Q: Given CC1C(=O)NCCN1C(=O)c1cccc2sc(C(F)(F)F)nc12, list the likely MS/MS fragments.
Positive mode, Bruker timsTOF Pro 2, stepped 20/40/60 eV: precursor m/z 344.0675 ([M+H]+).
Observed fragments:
106.996	4.6,
132.999	14.3,
201.994	29.3,
208.999	5.0,
229.005	10.4,
229.989	100.0,
247.999	5.6,
273.032	28.8,
316.073	22.4,
344.068	22.6
